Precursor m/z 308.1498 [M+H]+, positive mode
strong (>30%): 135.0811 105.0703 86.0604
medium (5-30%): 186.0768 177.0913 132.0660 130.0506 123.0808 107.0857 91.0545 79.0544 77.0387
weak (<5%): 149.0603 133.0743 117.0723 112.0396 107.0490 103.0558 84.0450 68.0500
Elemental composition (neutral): C16H21NO5
Formula, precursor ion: C16H22NO5+
Which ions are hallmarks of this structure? 77.0387 = phenyl
Which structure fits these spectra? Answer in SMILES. Cc1ccc(OCCC(=O)N2CCOCC2C(=O)O)cc1C
MS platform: Bruker timsTOF Pro 2
Collision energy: 40 eV
Collision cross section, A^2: 176.7
